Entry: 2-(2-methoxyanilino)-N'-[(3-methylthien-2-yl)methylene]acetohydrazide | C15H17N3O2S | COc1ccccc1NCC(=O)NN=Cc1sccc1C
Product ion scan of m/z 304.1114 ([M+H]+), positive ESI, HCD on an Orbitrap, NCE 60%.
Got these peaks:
43.0289 <3>
79.0538 <2>
80.0491 <6>
91.0538 <5>
93.0569 <7>
99.0259 <2>
106.0647 <3>
107.0487 <3>
108.0440 <3>
108.0804 <5>
118.0647 <4>
120.0440 <32>
121.0518 <100>
123.0674 <2>
124.0211 <6>
125.0289 <5>
136.0753 <62>
141.0477 <9>
153.0476 <5>
